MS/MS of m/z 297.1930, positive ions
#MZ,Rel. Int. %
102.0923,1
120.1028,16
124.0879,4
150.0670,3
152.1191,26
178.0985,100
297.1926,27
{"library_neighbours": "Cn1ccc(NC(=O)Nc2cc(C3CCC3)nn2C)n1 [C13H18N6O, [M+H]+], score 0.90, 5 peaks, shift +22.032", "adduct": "[M+H]+", "neutral_mass": "296.1848", "candidate_formulas": "C11H25FN4O4 (-0.9 ppm), C14H24N4O3 (+3.0 ppm), C12H26F2N4S (+3.7 ppm), C12H21FN8 (-5.4 ppm), C14H24F4N2 (-6.2 ppm); 13 CHNOPSFCl formulas within 10 ppm", "formula": "C14H24N4O3", "fragments": "178.0985 C9H12N3O+; 152.1191 C8H14N3+; 150.0670 C7H8N3O+; 124.0879 C6H10N3+; 120.1028 C5H14NO2+", "smiles": "COCCC(CO)NC(=O)Nc1cc(C2CCC2)nn1C", "name": "1-(3-cyclobutyl-1-methyl-1H-pyrazol-5-yl)-3-(1-hydroxy-4-methoxybutan-2-yl)urea", "instrument": "Bruker timsTOF Pro 2", "collision_energy": "20 eV"}
